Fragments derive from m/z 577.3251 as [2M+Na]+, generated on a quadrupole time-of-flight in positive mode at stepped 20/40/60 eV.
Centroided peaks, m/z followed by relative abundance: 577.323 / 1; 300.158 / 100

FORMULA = C16H23NO3
FRAGMENTS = 300.158 C16H23NNaO3+
